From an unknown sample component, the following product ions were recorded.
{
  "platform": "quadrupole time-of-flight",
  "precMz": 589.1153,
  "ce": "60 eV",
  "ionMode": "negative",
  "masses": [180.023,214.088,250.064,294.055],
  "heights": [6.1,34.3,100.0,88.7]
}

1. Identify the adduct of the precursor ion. [2M-H]-
2. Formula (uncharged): C14H14ClNO4
3. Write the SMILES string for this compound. O=C(O)c1cc(Cl)cc(NC(=O)C2CC3CCC2O3)c1
4. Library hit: 3-chloro-5-{7-oxabicyclo[2.2.1]heptane-2-amido}benzoic acid
